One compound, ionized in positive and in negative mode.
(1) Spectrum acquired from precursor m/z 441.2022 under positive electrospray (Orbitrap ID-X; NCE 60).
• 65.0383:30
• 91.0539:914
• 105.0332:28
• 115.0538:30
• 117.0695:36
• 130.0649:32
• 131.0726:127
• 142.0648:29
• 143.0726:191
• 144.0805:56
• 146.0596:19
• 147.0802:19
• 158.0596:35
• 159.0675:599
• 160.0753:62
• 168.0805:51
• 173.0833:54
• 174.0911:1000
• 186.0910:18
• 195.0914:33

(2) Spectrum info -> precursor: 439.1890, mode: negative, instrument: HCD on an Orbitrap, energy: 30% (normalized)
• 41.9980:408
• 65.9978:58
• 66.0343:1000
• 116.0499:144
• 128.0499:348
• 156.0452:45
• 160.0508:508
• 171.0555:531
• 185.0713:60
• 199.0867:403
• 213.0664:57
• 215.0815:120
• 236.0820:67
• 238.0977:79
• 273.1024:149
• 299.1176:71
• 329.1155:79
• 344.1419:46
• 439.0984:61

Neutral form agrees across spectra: 440.1949 from 441.2022 as [M+H]+; 440.1963 from 439.1890 as [M-H]-.
Formula: C25H24N6O2
Fragments: from the [M-H]- precursor, 199.0867 C12H11N2O-, 128.0499 C9H6N-, 116.0499 C8H6N-, 66.0343 C4H4N-, 41.9980 CNO-
Smiles: c1cc2[nH]cc(CCNC(=O)c3nnn(Cc4ccccc4)c3-n3cccc3)c2cc1OC
